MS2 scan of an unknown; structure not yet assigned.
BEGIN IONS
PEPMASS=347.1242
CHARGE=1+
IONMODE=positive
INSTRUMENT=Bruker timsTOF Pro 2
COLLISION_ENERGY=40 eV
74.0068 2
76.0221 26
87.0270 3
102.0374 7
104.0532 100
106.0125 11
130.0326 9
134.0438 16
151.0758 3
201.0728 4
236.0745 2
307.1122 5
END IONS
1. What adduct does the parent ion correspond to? [M+H]+
2. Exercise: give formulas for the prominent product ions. 130.0326 C5H8NOS+, 104.0532 C4H10NS+, 76.0221 C2H6NS+
3. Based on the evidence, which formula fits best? C15H20F2N2O3S
4. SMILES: COc1ccc(CCNC(=O)N2CCSCC2)cc1OC(F)F
